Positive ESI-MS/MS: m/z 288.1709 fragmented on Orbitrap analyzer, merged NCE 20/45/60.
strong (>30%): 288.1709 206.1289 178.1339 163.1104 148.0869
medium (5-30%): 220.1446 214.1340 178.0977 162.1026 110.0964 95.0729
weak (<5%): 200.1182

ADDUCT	[M+H]+
FORMULA	C16H21N3O2
SMILES	O1CCN(c2nccc(C(C)(C)C)n2)CC1c1ccco1
